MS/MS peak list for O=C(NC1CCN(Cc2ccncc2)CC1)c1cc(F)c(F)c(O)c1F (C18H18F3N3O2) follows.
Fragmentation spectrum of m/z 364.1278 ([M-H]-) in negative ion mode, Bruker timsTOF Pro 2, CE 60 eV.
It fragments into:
{"peaks": [[78.9991, 0.11], [99.0055, 0.10, "C5HF2-"], [106.9945, 0.06], [127.0001, 0.56, "C6HF2O-"], [145.9991, 0.10, "C6HF3O-"], [147.0063, 1.00, "C6H2F3O-"], [149.0280, 0.13], [153.0162, 0.05], [177.0234, 0.03, "C9H4FNO2-"], [182.0058, 0.06, "C8H2F2NO2-"], [190.0120, 0.13, "C7H3F3NO2-"], [195.0136, 0.04, "C9H3F2NO2-"], [196.0219, 0.34, "C9H4F2NO2-"], [210.0362, 0.03], [216.0287, 0.37, "C9H5F3NO2-"], [271.0698, 0.13, "C12H10F3N2O2-"]]}
Collision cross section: 193.5
